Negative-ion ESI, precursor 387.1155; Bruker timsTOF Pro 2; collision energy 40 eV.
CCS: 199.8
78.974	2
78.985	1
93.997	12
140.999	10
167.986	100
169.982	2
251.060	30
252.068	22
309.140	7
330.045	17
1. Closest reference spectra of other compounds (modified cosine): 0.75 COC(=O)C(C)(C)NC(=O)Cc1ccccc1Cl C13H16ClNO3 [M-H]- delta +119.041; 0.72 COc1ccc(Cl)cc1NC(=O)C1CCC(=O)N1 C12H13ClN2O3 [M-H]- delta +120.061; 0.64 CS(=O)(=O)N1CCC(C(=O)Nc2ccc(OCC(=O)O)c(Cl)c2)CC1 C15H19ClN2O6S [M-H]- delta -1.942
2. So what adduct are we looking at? [M-H]-
3. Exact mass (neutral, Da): 388.1224
4. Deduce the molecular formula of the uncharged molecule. C17H25ClN2O4S
5. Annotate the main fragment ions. 330.045 C13H15ClN2O4S-; 309.140 C16H22ClN2O2-; 251.060 C12H12ClN2O2-; 167.986 C7H3ClNO2-; 93.997 CH4NO2S-
6. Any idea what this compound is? N-[3-chloro-4-(2-methylpropoxy)phenyl]-1-methanesulfonylpiperidine-4-carboxamide
7. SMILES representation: N(C(=O)C1CCN(S(C)(=O)=O)CC1)c1ccc(OCC(C)C)c(Cl)c1
